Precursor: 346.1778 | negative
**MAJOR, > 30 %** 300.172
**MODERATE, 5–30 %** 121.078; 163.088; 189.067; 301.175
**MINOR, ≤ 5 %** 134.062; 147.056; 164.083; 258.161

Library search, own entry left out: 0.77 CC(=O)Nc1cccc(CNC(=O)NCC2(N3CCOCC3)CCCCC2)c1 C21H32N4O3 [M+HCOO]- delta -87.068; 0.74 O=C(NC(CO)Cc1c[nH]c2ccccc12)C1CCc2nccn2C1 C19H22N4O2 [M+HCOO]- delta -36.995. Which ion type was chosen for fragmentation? [M+HCOO]-. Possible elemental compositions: C17H23N3O2 (+1.9 ppm), C14H27ClF3N (+3.9 ppm), C16H28ClNO2 (-4.2 ppm), C14H27N3O2S (-9.3 ppm); 14 CHNOPSFCl formulas within 10 ppm. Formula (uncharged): C17H23N3O2. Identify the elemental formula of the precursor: C18H24N3O4-. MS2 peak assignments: 300.172 C17H22N3O2-, 163.088 C9H11N2O-, 121.078 C7H9N2-. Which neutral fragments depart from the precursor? CH2O2 (formic acid from the adduct) to 300.172. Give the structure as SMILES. CC(=O)Nc1cccc(CNC(=O)NCC2CC=CCC2)c1. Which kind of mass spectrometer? Bruker timsTOF Pro 2. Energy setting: stepped 20/40/60 eV. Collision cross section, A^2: 184.1.
